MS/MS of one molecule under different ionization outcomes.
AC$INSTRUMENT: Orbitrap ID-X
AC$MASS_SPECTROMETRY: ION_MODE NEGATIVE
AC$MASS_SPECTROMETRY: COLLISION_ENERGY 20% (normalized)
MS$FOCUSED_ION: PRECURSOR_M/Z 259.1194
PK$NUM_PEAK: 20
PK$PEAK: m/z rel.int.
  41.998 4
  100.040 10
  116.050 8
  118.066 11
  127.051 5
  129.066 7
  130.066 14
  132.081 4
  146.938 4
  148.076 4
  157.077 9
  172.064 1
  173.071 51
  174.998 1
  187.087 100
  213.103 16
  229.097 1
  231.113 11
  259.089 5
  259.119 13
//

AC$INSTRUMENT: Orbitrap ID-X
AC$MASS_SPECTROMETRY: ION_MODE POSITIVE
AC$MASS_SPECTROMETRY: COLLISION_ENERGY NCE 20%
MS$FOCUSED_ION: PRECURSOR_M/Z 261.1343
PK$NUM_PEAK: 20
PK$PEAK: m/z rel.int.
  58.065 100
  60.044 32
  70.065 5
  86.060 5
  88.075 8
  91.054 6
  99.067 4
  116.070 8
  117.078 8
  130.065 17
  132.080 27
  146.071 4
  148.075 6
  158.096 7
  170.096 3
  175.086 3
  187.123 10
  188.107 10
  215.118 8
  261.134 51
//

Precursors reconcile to 260.1267 from 259.1194 as [M-H]-; 260.1270 from 261.1343 as [M+H]+.
Formula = C13H16N4O2
Fragments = from the [M-H]- precursor, 100.040 C4H6NO2-, 41.998 CNO-
Smiles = CC(O)CNC(=O)Cn1cc(-c2ccccc2)nn1
